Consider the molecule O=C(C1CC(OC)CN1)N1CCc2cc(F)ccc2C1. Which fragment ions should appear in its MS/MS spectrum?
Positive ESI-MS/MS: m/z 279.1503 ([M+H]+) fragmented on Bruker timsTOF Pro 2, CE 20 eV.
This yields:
MAJOR (> 30 %)	100.0759 [C5H10NO+],279.1507 [C15H20FN2O2+]
MODERATE (5–30 %)	152.0876 [C9H11FN+],68.0497 [C4H6N+],247.1245 [C14H16FN2O+]
MINOR (≤ 5 %)	180.0817 [C10H11FNO+]
Collision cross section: 165.7
